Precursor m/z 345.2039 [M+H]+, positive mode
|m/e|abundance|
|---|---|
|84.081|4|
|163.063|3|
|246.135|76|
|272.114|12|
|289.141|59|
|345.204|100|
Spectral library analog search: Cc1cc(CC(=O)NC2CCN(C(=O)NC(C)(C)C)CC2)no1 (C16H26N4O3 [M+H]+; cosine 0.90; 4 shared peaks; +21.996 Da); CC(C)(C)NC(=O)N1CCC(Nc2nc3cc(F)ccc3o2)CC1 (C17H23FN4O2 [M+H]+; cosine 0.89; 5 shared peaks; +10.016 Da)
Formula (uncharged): C17H24N6O2
Parent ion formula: C17H25N6O2+
Formula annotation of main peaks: 289.141 C13H17N6O2+; 272.114 C13H14N5O2+; 246.135 C12H16N5O+; 163.063 C7H7N4O+; 84.081 C5H10N+
Which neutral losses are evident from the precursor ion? C4H8 (butene) to 289.141
Diagnostic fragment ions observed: 84.081 = tetrahydropyridinium (piperidine type)
Known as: N-tert-butyl-4-{[1,2,4]triazolo[4,3-a]pyridine-6-amido}piperidine-1-carboxamide
Predicted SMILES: CC(C)(C)NC(=O)N1CCC(NC(=O)c2ccc3nncn3c2)CC1
MS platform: Bruker timsTOF Pro 2
Energy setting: 20 eV
Collision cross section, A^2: 185.3
